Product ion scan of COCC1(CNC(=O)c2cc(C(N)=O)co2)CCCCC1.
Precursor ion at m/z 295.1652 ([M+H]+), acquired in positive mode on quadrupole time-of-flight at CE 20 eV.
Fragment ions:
67.0550 | 2 (C5H7+)
109.1017 | 25 (C8H13+)
138.0190 | 20 (C6H4NO3+)
155.0455 | 48 (C6H7N2O3+)
167.0454 | 36 (C7H7N2O3+)
263.1395 | 100 (C14H19N2O3+)
295.1656 | 30 (C15H23N2O4+)
Ion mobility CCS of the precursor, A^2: 173.4
